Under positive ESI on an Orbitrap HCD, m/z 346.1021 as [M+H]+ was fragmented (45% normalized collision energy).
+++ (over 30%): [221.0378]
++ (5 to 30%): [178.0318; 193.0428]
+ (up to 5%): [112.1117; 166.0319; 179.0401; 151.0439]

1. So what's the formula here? C17H16FN3O2S
2. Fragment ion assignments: 221.0378 C10H9N2O2S+, 193.0428 C9H9N2OS+, 178.0318 C9H8NOS+, 166.0319 C8H8NOS+
3. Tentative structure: Cc1nc(-c2ccco2)sc1CNC(=O)NCc1ccc(F)cc1
